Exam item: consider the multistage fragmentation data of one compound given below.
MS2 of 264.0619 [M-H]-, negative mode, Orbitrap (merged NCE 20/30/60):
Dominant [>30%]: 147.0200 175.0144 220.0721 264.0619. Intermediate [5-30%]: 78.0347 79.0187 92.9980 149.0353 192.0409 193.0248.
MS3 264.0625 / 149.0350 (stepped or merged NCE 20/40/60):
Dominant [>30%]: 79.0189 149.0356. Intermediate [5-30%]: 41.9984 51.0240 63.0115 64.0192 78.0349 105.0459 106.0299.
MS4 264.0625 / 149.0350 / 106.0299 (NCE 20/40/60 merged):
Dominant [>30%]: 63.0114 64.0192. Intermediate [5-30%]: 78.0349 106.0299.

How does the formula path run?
C11H10N3O5-, minus C4H5NO3 gives C7H5N2O2-, minus CHNO gives C6H4NO-
- What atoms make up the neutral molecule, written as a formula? C11H11N3O5
- Inferred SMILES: c1(C)oc2nc[nH]c(=O)c2c1C(=O)NC(C)C(=O)O
